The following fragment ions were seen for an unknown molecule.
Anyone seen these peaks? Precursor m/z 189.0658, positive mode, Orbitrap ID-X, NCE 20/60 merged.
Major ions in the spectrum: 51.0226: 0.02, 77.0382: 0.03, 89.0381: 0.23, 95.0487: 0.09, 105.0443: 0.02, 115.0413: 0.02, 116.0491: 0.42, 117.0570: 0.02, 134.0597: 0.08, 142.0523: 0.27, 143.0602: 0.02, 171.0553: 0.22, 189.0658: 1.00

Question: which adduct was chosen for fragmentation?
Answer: [M+H]+
Question: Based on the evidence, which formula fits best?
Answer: C10H8N2O2
Question: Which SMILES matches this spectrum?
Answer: O=C(O)c1ccn(-c2ccccc2)n1
